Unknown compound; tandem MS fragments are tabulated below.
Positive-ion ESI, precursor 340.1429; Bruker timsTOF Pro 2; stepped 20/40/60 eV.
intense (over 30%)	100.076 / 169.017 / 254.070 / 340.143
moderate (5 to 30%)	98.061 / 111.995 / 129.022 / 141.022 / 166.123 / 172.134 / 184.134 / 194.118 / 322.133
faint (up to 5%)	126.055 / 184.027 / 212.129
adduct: [M+H]+
formula: C16H22ClN3O3
smiles: O=C(CN1CCOCC1C1CCCC1O)Nc1ccc(Cl)cn1
